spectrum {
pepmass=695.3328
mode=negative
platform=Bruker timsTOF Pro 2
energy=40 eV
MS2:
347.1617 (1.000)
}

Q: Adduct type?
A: [2M-H]-
Q: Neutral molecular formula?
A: C19H20N6O
Q: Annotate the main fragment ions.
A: 347.1617 C19H19N6O-
Q: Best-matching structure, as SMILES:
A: [nH]1c(CC2CCN(c3ncnc4onc(C)c34)CC2)nc2ccccc12
Q: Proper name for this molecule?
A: 2-[(1-{3-methyl-[1,2]oxazolo[5,4-d]pyrimidin-4-yl}piperidin-4-yl)methyl]-1H-1,3-benzodiazole
